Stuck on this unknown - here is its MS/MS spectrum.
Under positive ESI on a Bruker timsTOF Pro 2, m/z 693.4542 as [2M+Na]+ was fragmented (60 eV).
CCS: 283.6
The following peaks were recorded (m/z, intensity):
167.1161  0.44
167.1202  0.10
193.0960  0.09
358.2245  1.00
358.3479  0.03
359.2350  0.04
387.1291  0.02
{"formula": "C17H29N5O2", "smiles": "CCC(C)NC(=O)C(C)NC(=O)Nc1ccc(N(CC)CC)nc1"}
